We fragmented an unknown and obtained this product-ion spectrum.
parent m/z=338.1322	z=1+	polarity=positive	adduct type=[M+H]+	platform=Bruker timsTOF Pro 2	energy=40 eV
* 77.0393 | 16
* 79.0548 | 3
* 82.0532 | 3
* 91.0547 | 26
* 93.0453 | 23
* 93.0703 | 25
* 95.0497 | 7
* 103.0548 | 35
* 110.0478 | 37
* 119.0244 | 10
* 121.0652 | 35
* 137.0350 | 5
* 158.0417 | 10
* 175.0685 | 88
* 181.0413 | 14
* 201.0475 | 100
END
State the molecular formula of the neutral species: C16H17F2N3O3. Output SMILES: O=C(Nc1cccc(OCC(F)F)n1)N1CCCC1c1ccco1. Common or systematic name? N-[6-(2,2-difluoroethoxy)pyridin-2-yl]-2-(furan-2-yl)pyrrolidine-1-carboxamide.
